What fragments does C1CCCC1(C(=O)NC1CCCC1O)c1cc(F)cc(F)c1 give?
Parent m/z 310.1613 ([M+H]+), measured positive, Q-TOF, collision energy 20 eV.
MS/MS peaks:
84.0808:10, 127.0362:4, 181.0832:100, 226.1045:19
292.1513:49, 310.1618:45
